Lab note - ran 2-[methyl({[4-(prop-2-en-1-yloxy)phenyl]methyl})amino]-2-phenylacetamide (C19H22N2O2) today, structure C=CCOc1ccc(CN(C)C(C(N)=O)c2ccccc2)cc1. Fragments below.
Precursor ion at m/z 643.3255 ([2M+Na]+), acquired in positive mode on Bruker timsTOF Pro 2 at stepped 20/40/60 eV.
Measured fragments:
TALL: [333.1574 [C19H22N2NaO2+]]
MEDIUM: [117.0691 [C9H9+]	147.0802 [C10H11O+]]
Ion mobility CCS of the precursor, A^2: 251.0
